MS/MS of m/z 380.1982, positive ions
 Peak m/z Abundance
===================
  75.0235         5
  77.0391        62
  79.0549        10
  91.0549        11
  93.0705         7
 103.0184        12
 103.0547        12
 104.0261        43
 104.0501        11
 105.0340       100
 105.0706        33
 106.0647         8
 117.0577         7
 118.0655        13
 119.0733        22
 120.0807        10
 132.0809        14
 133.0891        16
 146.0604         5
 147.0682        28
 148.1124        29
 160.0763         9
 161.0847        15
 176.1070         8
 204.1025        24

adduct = [M+H]+
candidate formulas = C22H25N3O3 (+3.5 ppm), C20H27F2N3S (+4.1 ppm), C27H25NO (-7.1 ppm); 57 CHNOPSFCl formulas within 10 ppm
formula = C22H25N3O3
precursor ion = C22H26N3O3+
diagnostic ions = 105.0340 = benzoyl, 77.0391 = phenyl
smiles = CCN(CC)C(=O)c1ccc(C(=O)NC2CCN(c3ccccc3)C2=O)cc1
instrument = Bruker timsTOF Pro 2
collision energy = 60 eV
ccs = 205.7
